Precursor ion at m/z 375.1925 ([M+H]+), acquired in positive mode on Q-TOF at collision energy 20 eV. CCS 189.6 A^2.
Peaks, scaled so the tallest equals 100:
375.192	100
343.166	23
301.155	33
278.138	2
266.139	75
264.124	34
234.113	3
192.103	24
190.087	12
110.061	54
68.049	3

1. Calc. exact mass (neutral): 374.1842
2. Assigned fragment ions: 343.166 C19H23N2O4+, 301.155 C17H21N2O3+, 266.139 C14H20NO4+, 264.124 C14H18NO4+, 192.103 C11H14NO2+, 190.087 C11H12NO2+, 110.061 C6H8NO+, 68.049 C4H6N+
3. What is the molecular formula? C20H26N2O5
4. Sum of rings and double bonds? 9
5. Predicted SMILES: C(C(=O)OC)C1c2cc(OC)c(OC)cc2CCN1Cc1c(C)noc1C
